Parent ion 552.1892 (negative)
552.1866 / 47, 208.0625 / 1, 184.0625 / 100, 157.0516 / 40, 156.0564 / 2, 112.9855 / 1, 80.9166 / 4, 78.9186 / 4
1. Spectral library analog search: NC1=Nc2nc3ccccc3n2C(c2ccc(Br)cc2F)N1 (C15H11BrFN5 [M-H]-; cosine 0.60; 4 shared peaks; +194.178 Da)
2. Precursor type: [M-H]-
3. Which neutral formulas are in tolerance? C26H23F4N9O (+0.6 ppm), C17H34F2N5O11P (+0.8 ppm), C16H34Cl2FN9O7 (+4.1 ppm), C21H38F3NO8S2 (-4.7 ppm); 235 CHNOPSFCl formulas within 5 ppm
4. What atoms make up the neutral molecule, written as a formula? C26H23F4N9O
5. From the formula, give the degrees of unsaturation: 18
6. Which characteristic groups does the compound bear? amide, tertiary amine, nitrile, pyridine, piperidine, pyrazole, pyrimidine
7. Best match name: Itacitinib
8. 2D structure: N#CCC1(n2cc(-c3ncnc4[nH]ccc34)cn2)CN(C2CCN(C(=O)c3ccnc(C(F)(F)F)c3F)CC2)C1
9. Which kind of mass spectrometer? Orbitrap ID-X
10. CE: stepped or merged NCE 20/45/60
